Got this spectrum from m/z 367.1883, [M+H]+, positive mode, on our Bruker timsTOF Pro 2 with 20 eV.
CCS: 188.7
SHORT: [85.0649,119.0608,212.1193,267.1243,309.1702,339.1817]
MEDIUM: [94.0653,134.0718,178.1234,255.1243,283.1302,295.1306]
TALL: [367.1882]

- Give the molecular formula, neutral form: C19H22N6O2
- Report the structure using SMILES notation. C1Cc2nnn(C3CCOCC3)c2CC1c1nc(-c2cc(C)ccn2)no1
